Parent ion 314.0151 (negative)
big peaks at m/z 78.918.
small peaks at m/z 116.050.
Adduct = [M-H]-
Neutral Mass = 315.0219
Formula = C11H14BrN3O3
Precursor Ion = C11H13BrN3O3-
Fragments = 78.918 Br-
Smiles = CC1CC1CNC(=O)Cn1cc(Br)c(=O)[nH]c1=O
Name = 2-(5-bromo-2,4-dioxo-1,2,3,4-tetrahydropyrimidin-1-yl)-N-[(2-methylcyclopropyl)methyl]acetamide
Instrument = Bruker timsTOF Pro 2
Collision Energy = 60 eV
Ccs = 231.0
